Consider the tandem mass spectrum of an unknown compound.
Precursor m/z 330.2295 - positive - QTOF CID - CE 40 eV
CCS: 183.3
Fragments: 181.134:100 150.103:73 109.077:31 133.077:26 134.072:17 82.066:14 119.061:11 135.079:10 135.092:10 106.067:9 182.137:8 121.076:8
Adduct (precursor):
[M+H]+
Mass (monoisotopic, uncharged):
329.2216
Propose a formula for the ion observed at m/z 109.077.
C6H9N2+
From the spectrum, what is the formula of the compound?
C18H27N5O
Proposed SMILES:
CCn1cc(C2OCCCC2CNc2cn(C)nc2C2CC2)cn1
